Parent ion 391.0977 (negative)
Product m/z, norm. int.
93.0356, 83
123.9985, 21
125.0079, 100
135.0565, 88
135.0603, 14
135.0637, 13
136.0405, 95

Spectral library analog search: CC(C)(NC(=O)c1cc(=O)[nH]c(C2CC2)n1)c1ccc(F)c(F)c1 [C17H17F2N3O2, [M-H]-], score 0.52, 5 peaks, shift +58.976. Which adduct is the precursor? [M+HCOO]-. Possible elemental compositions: C17H18N2O4S (+2.2 ppm), C19H20Cl2N2 (-2.5 ppm), C9H14F4N6O4 (-5.1 ppm), C11H21Cl2FN4O3 (+5.8 ppm), C13H14N8O2S (+10.0 ppm); 94 CHNOPSFCl formulas within 10 ppm. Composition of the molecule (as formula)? C17H18N2O4S. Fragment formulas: 136.0405 C7H6NO2-, 125.0079 C6H5OS-, 123.9985 C6H4OS-, 93.0356 C6H5O-. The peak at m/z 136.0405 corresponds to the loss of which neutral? C11H13NO4S. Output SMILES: c1ccc(S(=O)CCNC(=O)COc2cccc(C(N)=O)c2)cc1. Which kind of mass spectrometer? Bruker timsTOF Pro 2. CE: 60 eV. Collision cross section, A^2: 186.5.
